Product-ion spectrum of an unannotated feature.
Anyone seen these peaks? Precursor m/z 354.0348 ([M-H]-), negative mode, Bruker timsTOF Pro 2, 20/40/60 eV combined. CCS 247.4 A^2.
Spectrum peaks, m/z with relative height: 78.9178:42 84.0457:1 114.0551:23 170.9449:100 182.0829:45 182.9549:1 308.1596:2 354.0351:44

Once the [M-H]- adduct is accounted for, M = 354.0348 + 1.0073 = 355.0421 Da.
Allowing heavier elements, C15H18BrNO4 fits at +0.4 ppm (RDBE 7).
MS2 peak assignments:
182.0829 C9H12NO3-, loss of C6H5BrO
170.9449 C6H4BrO-, loss of C9H13NO3
114.0551 C5H8NO2-, loss of C10H9BrO2
78.9178 Br-, loss of C15H17NO4; bromide
Assign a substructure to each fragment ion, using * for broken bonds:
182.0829 *CCCC(=O)N1CCC(C(=O)O)C1
170.9449 *Oc1ccccc1Br
114.0551 *N1CCC(C(=O)O)C1
The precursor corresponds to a C15H18BrNO4 species with structure O=C(O)C1CCN(C(=O)CCCOc2ccccc2Br)C1.
